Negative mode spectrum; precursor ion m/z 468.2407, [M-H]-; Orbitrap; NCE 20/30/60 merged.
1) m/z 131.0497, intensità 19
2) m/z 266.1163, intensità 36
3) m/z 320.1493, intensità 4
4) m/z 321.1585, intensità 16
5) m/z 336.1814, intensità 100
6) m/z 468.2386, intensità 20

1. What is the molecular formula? C28H31N5O2
2. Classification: Organoheterocyclic compounds > Pyrrolopyrimidines
3. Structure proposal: CC1(C)C(=O)N(C2CCc3c(O)cccc32)c2nc(Nc3cccc(CN4CCCC4)c3)ncc21
